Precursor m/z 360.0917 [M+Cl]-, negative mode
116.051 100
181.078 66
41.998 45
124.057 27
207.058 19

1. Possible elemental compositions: C18H16FN3O2 (-1.1 ppm), C11H13F2N9O (+3.6 ppm), C15H17F2N3O3 (-4.6 ppm); 24 CHNOPSFCl formulas within 5 ppm
2. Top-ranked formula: C18H16FN3O2
3. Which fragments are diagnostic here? 41.998 = cyanate
4. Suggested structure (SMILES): Cc1ccc(NC(=O)CNC(=O)c2c[nH]c3ccccc23)cc1F
5. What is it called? N-(3-fluoro-4-methylphenyl)-2-[(1H-indol-3-yl)formamido]acetamide
6. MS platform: Orbitrap ID-X
7. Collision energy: NCE 60%
